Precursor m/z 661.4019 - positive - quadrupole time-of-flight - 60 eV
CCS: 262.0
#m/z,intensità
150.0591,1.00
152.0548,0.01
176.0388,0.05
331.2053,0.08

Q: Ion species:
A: [2M+H]+
Q: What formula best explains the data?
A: C16H30N2O3S
Q: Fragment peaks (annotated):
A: 176.0388 C6H10NO3S+; 150.0591 C5H12NO2S+
Q: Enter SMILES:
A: CC(C)C1CCC(CNC(=O)N2CCC(S(C)(=O)=O)C2)CC1
